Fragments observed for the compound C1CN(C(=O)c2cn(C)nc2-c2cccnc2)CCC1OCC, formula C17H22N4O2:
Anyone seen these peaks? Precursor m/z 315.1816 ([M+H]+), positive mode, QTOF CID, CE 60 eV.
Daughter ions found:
77.0386 13
78.0338 8 C5H4N+
103.0294 7
103.0544 13
104.0508 13 C7H6N+
105.0458 11
117.0517 20
130.0656 20
131.0611 17
143.0479 7
145.0403 11 C8H5N2O+
158.0718 10 C9H8N3+
159.0557 12 C9H7N2O+
159.0787 6
186.0670 100 C10H8N3O+
188.0811 10 C10H10N3O+
Ion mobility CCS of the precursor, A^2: 182.5
